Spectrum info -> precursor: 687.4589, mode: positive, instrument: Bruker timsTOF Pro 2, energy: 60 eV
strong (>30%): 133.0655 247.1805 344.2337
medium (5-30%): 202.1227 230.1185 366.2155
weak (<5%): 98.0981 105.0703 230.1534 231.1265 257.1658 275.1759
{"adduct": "[2M+H]+", "formula": "C20H29N3O2", "smiles": "c1(C)c(C)cccc1C(=O)N1CCCC(CNC(=O)C2CCCN2)C1"}
